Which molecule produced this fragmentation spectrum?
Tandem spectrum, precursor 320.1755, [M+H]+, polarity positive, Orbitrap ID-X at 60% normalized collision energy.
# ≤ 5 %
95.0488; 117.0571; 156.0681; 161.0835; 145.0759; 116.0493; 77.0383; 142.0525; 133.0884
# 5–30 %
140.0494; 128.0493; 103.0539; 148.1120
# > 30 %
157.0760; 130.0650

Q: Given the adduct [M+H]+, what is the neutral mass? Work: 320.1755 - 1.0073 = 319.1682 Da.
Considering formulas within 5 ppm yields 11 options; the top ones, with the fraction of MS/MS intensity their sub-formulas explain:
C20H21N3O -0.7 ppm, 100%
C13H18FN9 +4.1 ppm, 96%
C17H22FN3O2 -4.3 ppm, 100%
Equal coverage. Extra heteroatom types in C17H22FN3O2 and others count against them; C20H21N3O stands (-0.7 ppm, RDBE 12).
Going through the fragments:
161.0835 C10H11NO+, loss of C10H11N2
157.0760 C10H9N2+, loss of C10H13NO
156.0681 C10H8N2+, loss of C10H14NO
148.1120 C10H14N+, loss of C10H8N2O
140.0494 C10H6N+, loss of C10H16N2O
130.0650 C9H8N+, loss of C11H14N2O
128.0493 C9H6N+, loss of C11H16N2O
117.0571 C8H7N+, loss of C12H15N2O
103.0539 C8H7+, loss of C12H15N3O
Substructures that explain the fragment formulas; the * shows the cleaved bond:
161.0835 *C(=O)Nc1c(C)cc(C)cc1C
157.0760 *Cn1ccc(-c2ccccc2)n1
156.0681 *Cn1ccc(-c2ccccc2)n1
Everything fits Cc1cc(C)c(NC(=O)Cn2ccc(-c3ccccc3)n2)c(C)c1, a C20H21N3O molecule.
